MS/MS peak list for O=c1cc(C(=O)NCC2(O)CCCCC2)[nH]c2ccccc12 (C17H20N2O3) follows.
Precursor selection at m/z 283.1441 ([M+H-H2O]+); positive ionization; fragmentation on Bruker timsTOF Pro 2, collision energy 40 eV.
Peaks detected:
[67.0541 7]
[89.0384 2]
[93.0722 3]
[95.0240 3]
[95.0864 21]
[116.0503 5]
[144.0449 100]
[148.0414 11]
[158.0606 2]
[172.0393 3]
[189.0652 5]
Ion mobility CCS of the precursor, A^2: 168.4
